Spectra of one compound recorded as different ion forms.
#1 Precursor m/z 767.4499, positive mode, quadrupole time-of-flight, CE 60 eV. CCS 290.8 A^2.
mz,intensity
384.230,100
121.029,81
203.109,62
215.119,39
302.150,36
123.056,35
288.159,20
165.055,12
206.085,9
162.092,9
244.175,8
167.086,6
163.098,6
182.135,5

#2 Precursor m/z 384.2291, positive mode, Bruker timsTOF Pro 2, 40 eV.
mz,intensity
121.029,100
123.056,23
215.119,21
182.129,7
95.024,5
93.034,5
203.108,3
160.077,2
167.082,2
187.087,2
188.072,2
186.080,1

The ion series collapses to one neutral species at 383.2213 from 767.4499 as [2M+H]+; 383.2218 from 384.2291 as [M+H]+.
1. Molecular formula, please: C22H29N3O3
2. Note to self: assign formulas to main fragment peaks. from the [M+H]+ precursor, 182.129 C9H16N3O+, 123.056 C6H7N2O+, 121.029 C7H5O2+, 95.024 C4H3N2O+, 93.034 C6H5O+
3. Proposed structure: CCn1cc(C2CN(C(=O)c3ccc(OC4CCCCC4)cc3)CCO2)cn1
